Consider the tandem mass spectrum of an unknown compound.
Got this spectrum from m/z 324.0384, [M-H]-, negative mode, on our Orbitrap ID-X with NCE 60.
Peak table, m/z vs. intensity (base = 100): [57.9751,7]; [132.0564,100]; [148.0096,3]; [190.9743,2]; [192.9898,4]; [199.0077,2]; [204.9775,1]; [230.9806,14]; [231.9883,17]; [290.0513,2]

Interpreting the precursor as [M-H]- gives M = 324.0384 + 1.0073, i.e. 325.0457 Da.
Within 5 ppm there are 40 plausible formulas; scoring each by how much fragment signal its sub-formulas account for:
C9H10F3N5O3S +0.1 ppm, 100%
C15H11N5S2 +0.3 ppm, 100%
C14H13ClFN3OS +1.5 ppm, 100%
C12H12FN5OS2 -3.2 ppm, 100%
Fragment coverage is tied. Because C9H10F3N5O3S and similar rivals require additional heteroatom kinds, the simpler C15H11N5S2 is chosen (+0.3 ppm; RDBE 13).
Taking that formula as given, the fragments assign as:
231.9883 C9H4N4S2-, loss of C6H6N
230.9806 C9H3N4S2-, loss of C6H7N
Assigned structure Cc1ccncc1Nc1nc(-c2ccc3nsnc3c2)cs1; molecular formula C15H11N5S2.
